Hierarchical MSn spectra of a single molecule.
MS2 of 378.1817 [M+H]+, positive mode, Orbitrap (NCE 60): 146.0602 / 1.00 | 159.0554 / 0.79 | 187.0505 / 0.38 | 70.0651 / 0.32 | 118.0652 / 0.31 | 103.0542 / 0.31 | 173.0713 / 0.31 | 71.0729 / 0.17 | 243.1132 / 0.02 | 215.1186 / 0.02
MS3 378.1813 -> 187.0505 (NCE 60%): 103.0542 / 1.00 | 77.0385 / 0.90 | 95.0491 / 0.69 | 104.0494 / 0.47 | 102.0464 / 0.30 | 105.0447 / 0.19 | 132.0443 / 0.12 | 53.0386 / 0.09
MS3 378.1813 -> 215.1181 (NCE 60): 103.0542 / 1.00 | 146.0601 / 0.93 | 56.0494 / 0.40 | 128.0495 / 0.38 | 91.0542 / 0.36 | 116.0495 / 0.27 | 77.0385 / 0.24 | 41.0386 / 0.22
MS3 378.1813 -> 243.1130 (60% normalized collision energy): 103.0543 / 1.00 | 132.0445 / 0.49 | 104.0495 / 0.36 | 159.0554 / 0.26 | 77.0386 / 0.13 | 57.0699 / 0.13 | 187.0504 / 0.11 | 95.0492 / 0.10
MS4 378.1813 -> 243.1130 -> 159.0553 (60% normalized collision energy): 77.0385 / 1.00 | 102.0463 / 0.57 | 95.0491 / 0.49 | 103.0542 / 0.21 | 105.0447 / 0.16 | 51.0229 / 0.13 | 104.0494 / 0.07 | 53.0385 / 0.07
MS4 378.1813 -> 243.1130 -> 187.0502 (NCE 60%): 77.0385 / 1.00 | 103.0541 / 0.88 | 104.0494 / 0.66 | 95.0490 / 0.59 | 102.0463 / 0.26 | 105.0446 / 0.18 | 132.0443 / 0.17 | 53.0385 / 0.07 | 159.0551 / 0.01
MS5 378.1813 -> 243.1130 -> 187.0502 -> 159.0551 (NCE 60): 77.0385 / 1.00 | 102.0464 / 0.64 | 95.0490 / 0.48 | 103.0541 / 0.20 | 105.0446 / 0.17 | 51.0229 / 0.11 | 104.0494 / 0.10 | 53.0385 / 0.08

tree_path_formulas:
C22H24N3O3+ -(C12H17NO)-> C10H7N2O2+
C22H24N3O3+ -(C9H9NO2)-> C13H15N2O+
C22H24N3O3+ -(C8H9NO)-> C14H15N2O2+ -(C5H8O)-> C9H7N2O+
C22H24N3O3+ -(C8H9NO)-> C14H15N2O2+ -(C4H8)-> C10H7N2O2+ -(CO)-> C9H7N2O+
{"formula": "C22H23N3O3", "smiles": "CC(C)Cn1nc(CC(=O)NCC(=O)c2ccccc2)c2ccccc2c1=O", "name": "EiM08-38448"}
